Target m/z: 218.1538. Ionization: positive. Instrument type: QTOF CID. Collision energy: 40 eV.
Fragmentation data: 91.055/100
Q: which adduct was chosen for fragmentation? [M+H-CH3OH]+. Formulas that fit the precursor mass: C15H23NO2 (-0.6 ppm), C10H24ClN5 (+2.9 ppm), C13H22F3N (+9.2 ppm); 6 CHNOPSFCl formulas within 10 ppm. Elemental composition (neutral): C15H23NO2. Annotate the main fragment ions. 91.055 C7H7+. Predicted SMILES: COC(C)CC(=O)NC(c1ccccc1)C(C)C.
